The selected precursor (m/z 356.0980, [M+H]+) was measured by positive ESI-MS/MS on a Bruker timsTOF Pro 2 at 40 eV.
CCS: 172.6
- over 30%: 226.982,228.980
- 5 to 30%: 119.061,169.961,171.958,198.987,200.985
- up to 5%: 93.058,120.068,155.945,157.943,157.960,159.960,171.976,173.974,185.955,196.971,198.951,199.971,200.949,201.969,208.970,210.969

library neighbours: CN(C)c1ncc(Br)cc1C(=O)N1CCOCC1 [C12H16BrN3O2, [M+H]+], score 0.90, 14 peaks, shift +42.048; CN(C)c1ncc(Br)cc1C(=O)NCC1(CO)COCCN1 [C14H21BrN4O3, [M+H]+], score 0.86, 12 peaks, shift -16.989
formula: C15H22BrN3O2
precursor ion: C15H23BrN3O2+
fragments: 226.982 C8H8BrN2O+; 198.987 C7H8BrN2+; 169.961 C6H5BrN+; 157.960 C5H5BrN+; 155.945 C5H3BrN+; 120.068 C7H8N2+; 119.061 C7H7N2+
smiles: COC1CCCN(C(=O)c2cc(Br)cnc2N(C)C)CC1
